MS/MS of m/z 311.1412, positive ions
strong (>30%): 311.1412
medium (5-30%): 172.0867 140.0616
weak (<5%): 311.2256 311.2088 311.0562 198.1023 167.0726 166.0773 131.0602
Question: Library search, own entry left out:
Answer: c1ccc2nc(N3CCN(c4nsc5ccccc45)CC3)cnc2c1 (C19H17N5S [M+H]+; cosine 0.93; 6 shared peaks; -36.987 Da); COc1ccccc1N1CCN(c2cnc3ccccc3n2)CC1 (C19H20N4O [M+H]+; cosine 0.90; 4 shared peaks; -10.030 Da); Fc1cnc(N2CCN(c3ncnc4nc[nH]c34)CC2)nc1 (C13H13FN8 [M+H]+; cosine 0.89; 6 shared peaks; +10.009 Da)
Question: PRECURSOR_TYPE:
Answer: [M+H]+
Question: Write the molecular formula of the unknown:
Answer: C16H15FN6
Question: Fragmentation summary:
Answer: 172.0867 C10H10N3+; 140.0616 C6H7FN3+
Question: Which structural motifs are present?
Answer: benzene ring, piperazine, pyrimidine, aryl fluoride
Question: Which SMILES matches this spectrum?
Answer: Fc1cnc(N2CCN(c3cnc4ccccc4n3)CC2)nc1
Question: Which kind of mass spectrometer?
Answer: Orbitrap ID-X
Question: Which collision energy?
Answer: NCE 20
